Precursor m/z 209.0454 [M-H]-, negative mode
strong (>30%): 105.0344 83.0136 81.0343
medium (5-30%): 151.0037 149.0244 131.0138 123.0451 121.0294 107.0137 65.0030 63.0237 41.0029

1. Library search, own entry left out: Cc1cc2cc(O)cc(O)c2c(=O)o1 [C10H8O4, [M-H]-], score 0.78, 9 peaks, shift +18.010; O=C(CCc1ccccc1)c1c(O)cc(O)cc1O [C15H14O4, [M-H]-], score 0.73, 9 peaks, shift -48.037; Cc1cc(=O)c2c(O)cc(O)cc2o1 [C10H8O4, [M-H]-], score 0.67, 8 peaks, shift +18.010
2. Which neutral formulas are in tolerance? C8H12F2O2S (+0.3 ppm), C10H10O5 (-0.7 ppm), C6H6F4N4 (-0.9 ppm), C11H14S2 (-4.8 ppm); 5 CHNOPSFCl formulas within 5 ppm
3. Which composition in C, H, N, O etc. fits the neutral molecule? C10H10O5
4. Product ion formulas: 151.0037 C7H3O4-, 149.0244 C8H5O3-, 123.0451 C7H7O2-, 121.0294 C7H5O2-, 107.0137 C6H3O2-, 105.0344 C7H5O-, 81.0343 C5H5O-, 41.0029 C2HO-
5. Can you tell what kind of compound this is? Organooxygen compounds / Carbonyl compounds
6. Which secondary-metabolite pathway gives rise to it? Polyketides; Phloroglucinols; Acyl phloroglucinols
7. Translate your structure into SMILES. CC(=O)c1c(O)cc(O)c(C(C)=O)c1O
8. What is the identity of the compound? 2,4-Diacetylphloroglucinol
9. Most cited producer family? Pseudomonadaceae
10. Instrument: Orbitrap ID-X
11. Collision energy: NCE 60%
